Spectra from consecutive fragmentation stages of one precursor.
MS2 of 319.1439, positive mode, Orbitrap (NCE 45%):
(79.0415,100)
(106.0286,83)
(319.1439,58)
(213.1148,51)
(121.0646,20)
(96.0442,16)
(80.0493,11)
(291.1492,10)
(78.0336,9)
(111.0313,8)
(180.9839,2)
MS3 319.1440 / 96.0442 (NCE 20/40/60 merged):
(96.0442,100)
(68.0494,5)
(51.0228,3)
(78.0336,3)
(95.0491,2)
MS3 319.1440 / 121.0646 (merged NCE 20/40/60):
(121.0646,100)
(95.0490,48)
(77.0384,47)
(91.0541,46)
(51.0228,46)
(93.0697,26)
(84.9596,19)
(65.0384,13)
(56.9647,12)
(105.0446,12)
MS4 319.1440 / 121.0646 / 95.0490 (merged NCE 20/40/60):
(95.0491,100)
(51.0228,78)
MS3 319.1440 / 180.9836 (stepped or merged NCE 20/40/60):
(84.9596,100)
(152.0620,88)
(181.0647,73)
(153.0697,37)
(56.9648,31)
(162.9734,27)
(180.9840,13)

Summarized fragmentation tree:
C20H19N2O2+, minus C12H10N2O gives C8H9O+, minus C2H2 gives C6H7O+
{"adduct": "[M+H]+", "formula": "C20H18N2O2", "smiles": "Cc1ccc(Oc2ccc(NC(=O)c3ccncc3)cc2)cc1C"}
